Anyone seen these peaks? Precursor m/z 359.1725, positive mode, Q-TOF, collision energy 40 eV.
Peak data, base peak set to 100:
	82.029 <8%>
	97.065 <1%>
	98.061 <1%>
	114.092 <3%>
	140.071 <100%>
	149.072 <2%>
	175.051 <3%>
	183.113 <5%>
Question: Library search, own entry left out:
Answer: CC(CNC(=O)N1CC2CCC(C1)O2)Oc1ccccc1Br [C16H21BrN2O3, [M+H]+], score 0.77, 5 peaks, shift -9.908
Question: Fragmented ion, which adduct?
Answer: [M+H]+
Question: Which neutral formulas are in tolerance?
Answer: C18H28ClFN2S (+1.8 ppm), C18H22N4O4 (+3.1 ppm), C17H33Cl2FS (-3.3 ppm), C15H24ClFN6O (-8.9 ppm); 65 CHNOPSFCl formulas within 10 ppm
Question: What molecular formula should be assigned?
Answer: C18H22N4O4
Question: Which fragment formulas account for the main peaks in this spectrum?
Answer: 183.113 C9H15N2O2+, 140.071 C7H10NO2+, 82.029 C4H4NO+
Question: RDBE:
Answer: 10
Question: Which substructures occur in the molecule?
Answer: methoxy; urea; benzene ring; morpholine
Question: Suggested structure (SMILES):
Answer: COc1ccccc1-c1noc(C(C)NC(=O)N2CC3CCC(C2)O3)n1
